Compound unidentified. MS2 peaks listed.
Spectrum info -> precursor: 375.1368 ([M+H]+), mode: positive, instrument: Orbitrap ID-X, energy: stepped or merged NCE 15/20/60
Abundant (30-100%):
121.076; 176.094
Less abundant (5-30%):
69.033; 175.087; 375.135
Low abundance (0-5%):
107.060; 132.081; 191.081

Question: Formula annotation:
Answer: C19H22N2O4S
Question: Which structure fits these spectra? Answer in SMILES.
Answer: COc1cc(C)c(C)cc1S(=O)(=O)Nc1ccc(N2CCCC2=O)cc1
